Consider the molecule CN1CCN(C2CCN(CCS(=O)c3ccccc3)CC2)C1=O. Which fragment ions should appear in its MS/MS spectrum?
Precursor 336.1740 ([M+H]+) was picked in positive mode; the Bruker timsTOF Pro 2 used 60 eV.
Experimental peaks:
**large (30-100%)** 82.0650 [C5H8N+], 84.0808 [C5H10N+], 99.0551 [C4H7N2O+], 139.0870 [C7H11N2O+], 153.1028 [C8H13N2O+]
**medium (5-30%)** 68.0492 [C4H6N+], 80.0491 [C5H6N+], 83.0719 [C5H9N+], 85.0888 [C5H11N+], 96.0806 [C6H10N+], 98.0965 [C6H12N+], 101.0711 [C4H9N2O+], 110.0966 [C7H12N+], 165.1040, 167.1180 [C9H15N2O+]
**small (0-5%)** 70.0649 [C4H8N+], 77.0383 [C6H5+], 127.0853 [C6H11N2O+]
CCS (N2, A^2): 177.4
